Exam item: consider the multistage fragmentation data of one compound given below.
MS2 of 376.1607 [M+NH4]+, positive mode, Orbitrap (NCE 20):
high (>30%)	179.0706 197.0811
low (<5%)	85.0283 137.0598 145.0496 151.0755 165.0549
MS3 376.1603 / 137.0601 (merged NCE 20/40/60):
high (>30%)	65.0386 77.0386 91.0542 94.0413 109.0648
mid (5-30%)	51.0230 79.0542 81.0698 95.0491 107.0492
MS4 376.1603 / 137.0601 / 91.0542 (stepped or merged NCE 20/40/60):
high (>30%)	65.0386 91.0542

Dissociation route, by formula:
C16H26NO9+, minus C8H17NO7 gives C8H9O2+, minus CH2O2 gives C7H7+
Provide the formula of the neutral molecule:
C16H22O9
Likely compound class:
Carbohydrates and carbohydrate conjugates
Please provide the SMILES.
COc1c(CCC(=O)O)cccc1OC1OC(CO)C(O)C(O)C1O
